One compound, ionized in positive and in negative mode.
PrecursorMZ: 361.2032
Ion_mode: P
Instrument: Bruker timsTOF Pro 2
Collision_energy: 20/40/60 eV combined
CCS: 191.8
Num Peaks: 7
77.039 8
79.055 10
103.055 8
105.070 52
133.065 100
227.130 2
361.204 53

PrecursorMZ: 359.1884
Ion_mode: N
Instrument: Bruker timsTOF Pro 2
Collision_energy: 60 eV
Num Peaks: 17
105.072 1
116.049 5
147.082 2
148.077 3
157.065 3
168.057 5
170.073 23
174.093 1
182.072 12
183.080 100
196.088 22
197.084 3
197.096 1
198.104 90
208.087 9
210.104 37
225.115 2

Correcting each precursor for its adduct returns 360.1959 from 361.2032 as [M+H]+; 360.1957 from 359.1884 as [M-H]-.
1. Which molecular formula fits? C22H24N4O
2. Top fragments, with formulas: from the [M+H]+ precursor, 133.065 C9H9O+, 105.070 C8H9+, 103.055 C8H7+, 79.055 C6H7+, 77.039 C6H5+
3. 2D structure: Cc1cc(C)cc(C(=O)N2CCC(c3nc(-c4ccccc4)n[nH]3)CC2)c1
4. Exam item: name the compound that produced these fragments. 1-(3,5-dimethylbenzoyl)-4-(3-phenyl-1H-1,2,4-triazol-5-yl)piperidine
